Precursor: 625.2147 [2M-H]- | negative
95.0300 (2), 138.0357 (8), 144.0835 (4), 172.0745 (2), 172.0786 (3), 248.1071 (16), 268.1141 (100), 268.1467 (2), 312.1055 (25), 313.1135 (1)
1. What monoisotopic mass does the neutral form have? 313.1114
2. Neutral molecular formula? C18H16FNO3
3. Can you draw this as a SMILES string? Cc1ccc2c(c1)CN(C(=O)c1cc(F)cc(C(=O)O)c1)CC2
4. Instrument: Bruker timsTOF Pro 2
5. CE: 60 eV
6. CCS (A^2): 239.5
